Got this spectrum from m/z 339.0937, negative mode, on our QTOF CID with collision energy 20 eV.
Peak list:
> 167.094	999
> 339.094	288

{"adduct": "[M-H]-", "formula": "C14H17FN4O3S", "groups": "methoxy, sulfonamide, benzene ring, pyrrolidine, aryl fluoride", "smiles": "COC1CN(S(=O)(=O)Cc2ccccc2F)CC1c1c[nH]nn1"}
